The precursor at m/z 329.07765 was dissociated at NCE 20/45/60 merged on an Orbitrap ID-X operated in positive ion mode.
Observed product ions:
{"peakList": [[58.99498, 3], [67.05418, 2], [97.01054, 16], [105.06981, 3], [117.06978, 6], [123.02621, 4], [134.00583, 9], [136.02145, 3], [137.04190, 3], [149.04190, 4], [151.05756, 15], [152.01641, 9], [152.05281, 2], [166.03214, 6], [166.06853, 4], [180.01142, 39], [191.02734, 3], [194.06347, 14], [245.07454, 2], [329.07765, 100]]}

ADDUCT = [M+H]+
FORMULA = C17H16N2OS2
GROUPS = amide; benzene ring; piperidine; thiophene; thiazole
SMILES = O=C(c1nc2ccccc2s1)N1CCC(c2ccsc2)CC1
